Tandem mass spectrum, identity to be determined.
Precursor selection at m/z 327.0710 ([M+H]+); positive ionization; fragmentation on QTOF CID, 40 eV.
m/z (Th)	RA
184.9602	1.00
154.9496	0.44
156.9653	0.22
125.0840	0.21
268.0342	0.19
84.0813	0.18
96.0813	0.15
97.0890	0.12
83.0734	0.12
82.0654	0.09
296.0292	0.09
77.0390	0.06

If [M+H]+ is correct, the neutral compound is 327.0710 - 1.0073 = 326.0637 Da.
Elemental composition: C14H19BrN2O2, +2.2 ppm, RDBE 6.
Main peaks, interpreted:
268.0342 C12H15BrNO+, loss of C2H5NO
184.9602 C7H6BrO+, loss of C7H14N2O
156.9653 C6H6Br+, loss of C8H14N2O2
154.9496 C6H4Br+, loss of C8H16N2O2
125.0840 C7H11NO+, loss of C7H9BrNO
97.0890 C6H11N+, loss of C8H9BrNO2
96.0813 C6H10N+, loss of C8H10BrNO2
84.0813 C5H10N+, loss of C9H10BrNO2; tetrahydropyridinium (piperidine type)
83.0734 C5H9N+, loss of C9H11BrNO2
Substructures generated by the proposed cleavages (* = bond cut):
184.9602 *COc1cccc(Br)c1
156.9653 *c1cccc(Br)c1
154.9496 *c1cccc(Br)c1
125.0840 *CC(=O)N1CCCC(*)C1
Output: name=2-(3-bromophenoxy)-1-[3-(methylamino)piperidin-1-yl]ethan-1-one; formula=C14H19BrN2O2; smiles=CNC1CCCN(C(=O)COc2cccc(Br)c2)C1
